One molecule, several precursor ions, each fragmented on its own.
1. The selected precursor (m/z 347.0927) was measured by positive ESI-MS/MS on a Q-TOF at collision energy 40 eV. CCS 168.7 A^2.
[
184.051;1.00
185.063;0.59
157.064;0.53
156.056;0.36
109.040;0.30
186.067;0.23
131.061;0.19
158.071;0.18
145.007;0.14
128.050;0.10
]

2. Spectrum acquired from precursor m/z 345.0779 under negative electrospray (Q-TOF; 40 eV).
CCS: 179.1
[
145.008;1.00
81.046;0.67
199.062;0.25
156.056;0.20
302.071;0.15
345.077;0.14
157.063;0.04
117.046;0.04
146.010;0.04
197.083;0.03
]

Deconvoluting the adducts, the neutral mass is 346.0854 from 347.0927 as [M+H]+; 346.0852 from 345.0779 as [M-H]-.
Formula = C14H14N6O3S
Fragments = from the [M+H]+ precursor, 184.051 C10H6N3O+, 156.056 C9H6N3+, 145.007 C4H5N2O2S+, 128.050 C9H6N+
Smiles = Cn1cc(S(=O)(=O)Nc2ccccc2-n2ccc(C(N)=O)n2)cn1
